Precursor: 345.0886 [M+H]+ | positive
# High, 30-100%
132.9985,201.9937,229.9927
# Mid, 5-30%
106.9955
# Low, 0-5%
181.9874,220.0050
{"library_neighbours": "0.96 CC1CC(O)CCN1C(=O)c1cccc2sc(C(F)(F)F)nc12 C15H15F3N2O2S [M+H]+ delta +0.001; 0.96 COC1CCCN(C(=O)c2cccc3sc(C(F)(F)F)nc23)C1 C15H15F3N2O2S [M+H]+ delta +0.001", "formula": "C15H15F3N2O2S", "precursor_ion": "C15H16F3N2O2S+", "fragments": "201.9937 C8H3F3NS+; 132.9985 C7H3NS+", "smiles": "O=C(c1cccc2sc(C(F)(F)F)nc12)N1CCC(CCO)C1", "name": "2-{1-[2-(trifluoromethyl)-1,3-benzothiazole-4-carbonyl]pyrrolidin-3-yl}ethan-1-ol", "instrument": "Bruker timsTOF Pro 2", "collision_energy": "60 eV", "ccs": "171.2"}
